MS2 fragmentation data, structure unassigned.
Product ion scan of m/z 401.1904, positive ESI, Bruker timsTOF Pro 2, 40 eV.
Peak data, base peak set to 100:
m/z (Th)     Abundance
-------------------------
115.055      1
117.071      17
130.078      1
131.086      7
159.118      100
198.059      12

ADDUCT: [M+H]+
NEUTRAL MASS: 400.1821
PRECURSOR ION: C22H29N2O3S+
FRAGMENTS: 198.059 C9H12NO2S+, 159.118 C12H15+, 131.086 C10H11+, 117.071 C9H9+
FORMULA: C22H28N2O3S
RDBE: 10
SMILES: Cc1ccc(S(C)(=O)=O)cc1NCC(=O)NC(C)c1ccc2c(c1)CCCC2
